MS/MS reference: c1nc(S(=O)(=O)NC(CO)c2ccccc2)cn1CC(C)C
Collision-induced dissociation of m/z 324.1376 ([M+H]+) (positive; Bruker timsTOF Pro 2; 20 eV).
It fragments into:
strong (>30%): 204.0807
medium (5-30%): 187.0541 121.0653 [C8H9O+] 206.0772
weak (<5%): 324.1370 [C15H22N3O3S+] 103.0544 [C8H7+]
CCS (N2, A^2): 178.6
